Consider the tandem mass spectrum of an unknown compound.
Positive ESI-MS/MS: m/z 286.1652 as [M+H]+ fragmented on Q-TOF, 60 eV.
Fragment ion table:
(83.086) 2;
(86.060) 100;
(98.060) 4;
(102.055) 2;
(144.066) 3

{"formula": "C14H23NO5", "name": "2-{4-[2-(cyclohexyloxy)acetyl]morpholin-3-yl}acetic acid", "smiles": "O=C(O)CC1COCCN1C(=O)COC1CCCCC1"}
